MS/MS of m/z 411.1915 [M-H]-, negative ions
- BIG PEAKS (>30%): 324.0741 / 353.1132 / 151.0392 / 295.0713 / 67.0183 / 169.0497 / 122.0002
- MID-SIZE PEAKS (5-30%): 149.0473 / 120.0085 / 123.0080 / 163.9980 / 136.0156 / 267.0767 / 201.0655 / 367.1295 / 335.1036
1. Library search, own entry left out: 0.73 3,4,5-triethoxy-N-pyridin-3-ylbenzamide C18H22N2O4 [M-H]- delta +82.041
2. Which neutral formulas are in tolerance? C16H31ClF2N6S (+0.1 ppm), C23H28N2O5 (-2.5 ppm), C15H30ClFN6O4 (-3.2 ppm), C18H31F3N2O3S (-4.8 ppm); 54 CHNOPSFCl formulas within 5 ppm
3. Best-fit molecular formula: C23H28N2O5
4. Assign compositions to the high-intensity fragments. 367.1295 C20H19N2O5-; 353.1132 C19H17N2O5-; 335.1036 C19H15N2O4-; 201.0655 C11H9N2O2-; 67.0183 C4H3O-
5. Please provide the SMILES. CCOc1cc(C(=O)Nc2cccc(N3CCCC3=O)c2)cc(OCC)c1OCC
6. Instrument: Orbitrap ID-X
7. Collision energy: 60% (normalized)
